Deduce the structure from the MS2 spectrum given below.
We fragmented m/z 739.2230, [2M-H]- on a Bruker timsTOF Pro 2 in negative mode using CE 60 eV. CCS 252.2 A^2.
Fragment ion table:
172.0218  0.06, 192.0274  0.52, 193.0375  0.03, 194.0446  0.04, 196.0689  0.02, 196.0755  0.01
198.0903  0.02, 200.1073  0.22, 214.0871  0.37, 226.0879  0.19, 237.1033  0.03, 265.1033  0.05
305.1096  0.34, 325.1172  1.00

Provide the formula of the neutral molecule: C17H17F3N2O4. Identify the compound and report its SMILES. O=C(O)C1c2ccccc2CCN1C(=O)C1CC(=O)N(CC(F)(F)F)C1.
